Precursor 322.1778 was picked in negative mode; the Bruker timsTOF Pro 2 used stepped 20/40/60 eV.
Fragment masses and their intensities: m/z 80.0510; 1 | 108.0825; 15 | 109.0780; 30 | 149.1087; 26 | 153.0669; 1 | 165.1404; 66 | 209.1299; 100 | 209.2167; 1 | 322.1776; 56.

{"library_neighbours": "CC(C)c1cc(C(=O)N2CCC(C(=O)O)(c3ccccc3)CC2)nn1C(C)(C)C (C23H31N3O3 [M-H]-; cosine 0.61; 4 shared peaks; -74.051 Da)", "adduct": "[M-H]-", "candidate_formulas": "C16H31ClFNS (+0.3 ppm), C9H25N9O2S (-0.4 ppm), C16H25N3O4 (+1.8 ppm), C13H26FN3O5 (-1.8 ppm), C14H30FN3S2 (-4.5 ppm); 23 CHNOPSFCl formulas within 10 ppm", "formula": "C16H25N3O4", "precursor_ion": "C16H24N3O4-", "rdbe": "6", "groups": "carboxylic acid; amide; morpholine; pyrazole", "smiles": "CC(C)c1cc(C(=O)N2CCOCC2C(=O)O)nn1C(C)(C)C"}
